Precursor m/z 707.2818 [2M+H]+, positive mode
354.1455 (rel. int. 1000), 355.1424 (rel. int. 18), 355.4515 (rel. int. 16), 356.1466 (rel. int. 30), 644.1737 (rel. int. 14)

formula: C19H19N3O4
instrument: Bruker timsTOF Pro 2
collision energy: 20 eV
ccs: 246.8
